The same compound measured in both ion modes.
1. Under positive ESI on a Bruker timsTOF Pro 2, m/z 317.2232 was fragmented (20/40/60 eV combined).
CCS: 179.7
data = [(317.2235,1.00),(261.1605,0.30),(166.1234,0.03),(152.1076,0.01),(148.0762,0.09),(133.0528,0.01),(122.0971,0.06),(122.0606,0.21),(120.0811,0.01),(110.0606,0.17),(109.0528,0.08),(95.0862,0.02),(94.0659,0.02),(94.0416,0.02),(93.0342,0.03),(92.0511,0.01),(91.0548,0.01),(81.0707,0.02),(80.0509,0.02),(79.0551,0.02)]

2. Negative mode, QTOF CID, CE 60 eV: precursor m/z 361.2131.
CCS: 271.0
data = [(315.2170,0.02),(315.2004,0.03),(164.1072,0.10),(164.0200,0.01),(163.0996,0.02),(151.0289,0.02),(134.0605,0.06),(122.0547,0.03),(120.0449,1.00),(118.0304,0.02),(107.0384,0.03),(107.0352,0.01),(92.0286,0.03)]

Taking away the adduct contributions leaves 316.2159 from 317.2232 as [M+H]+; 316.2149 from 361.2131 as [M+HCOO]-.
FORMULA	C19H28N2O2
FRAGMENTS	from the [M+HCOO]- precursor, 164.1072 C10H14NO-, 134.0605 C8H8NO-, 120.0449 C7H6NO-
SMILES	C1(C#N)(CCCN(CC(C)C)c2cccc(O)c2)CCOCC1
